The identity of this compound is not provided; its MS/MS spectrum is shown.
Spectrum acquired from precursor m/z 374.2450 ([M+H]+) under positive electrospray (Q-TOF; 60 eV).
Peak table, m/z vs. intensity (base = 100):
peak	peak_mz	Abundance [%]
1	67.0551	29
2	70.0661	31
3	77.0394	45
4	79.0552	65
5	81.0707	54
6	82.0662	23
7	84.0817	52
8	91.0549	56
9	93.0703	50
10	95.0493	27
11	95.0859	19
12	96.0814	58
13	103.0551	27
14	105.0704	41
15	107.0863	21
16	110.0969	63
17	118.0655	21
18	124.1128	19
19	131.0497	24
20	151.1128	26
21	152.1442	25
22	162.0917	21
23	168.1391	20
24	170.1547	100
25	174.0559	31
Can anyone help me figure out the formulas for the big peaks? 170.1547 C10H20NO+, 110.0969 C7H12N+, 79.0552 C6H7+. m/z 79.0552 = C6H7+. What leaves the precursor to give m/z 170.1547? C11H12N2O2. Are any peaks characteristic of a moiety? 91.0549 = benzyl/tropylium; 84.0817 = tetrahydropyridinium (piperidine type); 77.0394 = phenyl. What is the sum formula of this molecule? C21H31N3O3. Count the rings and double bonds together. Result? 8. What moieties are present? amide, urea, benzene ring, piperidine. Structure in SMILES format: CNC(=O)c1cccc(CCNC(=O)N2CCCC(C3CCCCO3)C2)c1.
